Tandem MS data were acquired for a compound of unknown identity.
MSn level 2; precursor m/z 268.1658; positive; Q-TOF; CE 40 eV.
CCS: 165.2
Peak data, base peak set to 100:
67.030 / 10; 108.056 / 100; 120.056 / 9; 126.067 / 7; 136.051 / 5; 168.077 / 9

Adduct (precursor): [M+H]+. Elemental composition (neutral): C13H21N3O3. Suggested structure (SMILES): COC(=O)c1cc(C)nc(NC(CO)C(C)(C)C)n1. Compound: methyl 2-[(1-hydroxy-3,3-dimethylbutan-2-yl)amino]-6-methylpyrimidine-4-carboxylate.
